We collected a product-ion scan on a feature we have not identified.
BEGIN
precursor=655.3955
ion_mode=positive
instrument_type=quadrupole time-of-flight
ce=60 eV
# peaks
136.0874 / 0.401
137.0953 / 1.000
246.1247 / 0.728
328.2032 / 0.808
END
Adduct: [2M+H]+
Neutral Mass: 327.1947
Precursor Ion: C38H51N6O4+
Fragments: 328.2032 C19H26N3O2+; 246.1247 C13H16N3O2+; 137.0953 C9H13O+; 136.0874 C7H10N3+
Formula: C19H25N3O2
Rdbe: 9
Groups: benzene ring
Smiles: c1cc(OC2CCCCC2)ccc1OCc1nnc2n1CCCC2
